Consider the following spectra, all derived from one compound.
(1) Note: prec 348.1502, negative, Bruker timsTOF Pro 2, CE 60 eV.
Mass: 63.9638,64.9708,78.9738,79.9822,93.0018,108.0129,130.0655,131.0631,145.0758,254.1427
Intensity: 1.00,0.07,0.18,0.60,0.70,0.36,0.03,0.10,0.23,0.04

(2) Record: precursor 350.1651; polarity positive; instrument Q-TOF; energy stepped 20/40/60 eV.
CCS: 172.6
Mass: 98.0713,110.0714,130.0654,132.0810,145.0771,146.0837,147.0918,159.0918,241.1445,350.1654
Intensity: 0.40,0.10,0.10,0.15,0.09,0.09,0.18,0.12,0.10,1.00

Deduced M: 349.1575 from 348.1502 as [M-H]-; 349.1578 from 350.1651 as [M+H]+.
formula	C16H23N5O2S
fragments	from the [M-H]- precursor, 145.0758 C9H9N2-, 108.0129 C2H6NO2S-, 93.0018 C2H5O2S-, 79.9822 H2NO2S-, 63.9638 O2S-
smiles	CCc1nc(CNc2cccc3c2CCN(S(=O)(=O)CC)C3)n[nH]1
name	2-(ethanesulfonyl)-N-[(5-ethyl-1H-1,2,4-triazol-3-yl)methyl]-1,2,3,4-tetrahydroisoquinolin-5-amine
